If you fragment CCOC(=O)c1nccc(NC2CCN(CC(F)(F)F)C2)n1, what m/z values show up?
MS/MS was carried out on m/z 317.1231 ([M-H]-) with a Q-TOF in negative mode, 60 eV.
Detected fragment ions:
high [above 30% of base peak]: 94.042 | mid [5-30%]: 69.000, 108.045, 138.032 [C5H4N3O2-], 166.060
Ion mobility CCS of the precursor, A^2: 173.6
